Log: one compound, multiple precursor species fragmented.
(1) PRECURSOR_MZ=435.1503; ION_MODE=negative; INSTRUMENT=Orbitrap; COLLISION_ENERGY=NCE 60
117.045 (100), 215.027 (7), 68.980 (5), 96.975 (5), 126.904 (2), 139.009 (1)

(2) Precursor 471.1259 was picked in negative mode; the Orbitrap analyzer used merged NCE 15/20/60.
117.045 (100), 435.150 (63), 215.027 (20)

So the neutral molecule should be 436.1576 from 435.1503 as [M-H]-, 436.1565 from 471.1259 as [M+Cl]-.
formula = C23H24N4O3S
fragments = from the [M+Cl]- precursor, 435.150 C23H23N4O3S-
smiles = O=C(Cc1csc(Nc2ccccc2)n1)N1CCN(Cc2ccc3c(c2)OCO3)CC1
